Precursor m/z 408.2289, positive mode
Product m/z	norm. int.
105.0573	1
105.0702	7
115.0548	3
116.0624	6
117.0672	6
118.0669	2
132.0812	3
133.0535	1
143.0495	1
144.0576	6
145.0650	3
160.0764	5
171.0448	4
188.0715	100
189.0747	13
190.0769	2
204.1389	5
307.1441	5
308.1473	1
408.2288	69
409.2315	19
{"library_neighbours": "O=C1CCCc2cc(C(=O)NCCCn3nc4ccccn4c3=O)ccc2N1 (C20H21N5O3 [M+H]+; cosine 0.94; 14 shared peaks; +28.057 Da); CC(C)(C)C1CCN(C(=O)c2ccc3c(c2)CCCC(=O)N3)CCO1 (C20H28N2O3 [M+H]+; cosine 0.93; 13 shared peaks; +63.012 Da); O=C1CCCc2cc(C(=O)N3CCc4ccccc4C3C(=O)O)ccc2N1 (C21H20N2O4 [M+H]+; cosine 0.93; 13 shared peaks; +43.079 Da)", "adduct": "[M+H]+", "candidate_formulas": "C24H29N3O3 (+1.8 ppm), C17H26FN9O2 (+5.6 ppm), C21H33N3O3S (-6.5 ppm); 63 CHNOPSFCl formulas within 10 ppm", "formula": "C24H29N3O3", "fragments": "307.1441 C19H19N2O2+; 204.1389 C13H18NO+; 188.0715 C11H10NO2+; 171.0448 C11H7O2+; 160.0764 C10H10NO+; 132.0812 C9H10N+; 116.0624 C9H8+; 105.0702 C8H9+", "smiles": "O=C1CCCc2cc(C(=O)NCc3ccccc3CN3CCC(O)CC3)ccc2N1", "instrument": "Bruker timsTOF Pro 2", "collision_energy": "stepped 20/40/60 eV", "ccs": "207.5"}
